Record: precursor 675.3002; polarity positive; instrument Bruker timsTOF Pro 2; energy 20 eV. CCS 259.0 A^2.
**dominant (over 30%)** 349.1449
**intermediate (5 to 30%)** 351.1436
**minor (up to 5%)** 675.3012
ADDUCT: [2M+Na]+
NEUTRAL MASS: 326.1552
FORMULA: C17H26O4S
PRECURSOR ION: C34H52NaO8S2+
